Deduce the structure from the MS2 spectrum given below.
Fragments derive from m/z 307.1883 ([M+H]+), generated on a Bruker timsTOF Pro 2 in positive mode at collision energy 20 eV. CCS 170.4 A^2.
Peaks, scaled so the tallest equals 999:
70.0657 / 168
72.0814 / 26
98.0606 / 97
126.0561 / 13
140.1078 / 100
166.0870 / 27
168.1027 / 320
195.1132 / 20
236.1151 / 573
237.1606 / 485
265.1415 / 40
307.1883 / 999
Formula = C14H22N6O2
Smiles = CC(C)N1CC(C(=O)N2CCCC2c2nnn[nH]2)CCC1=O
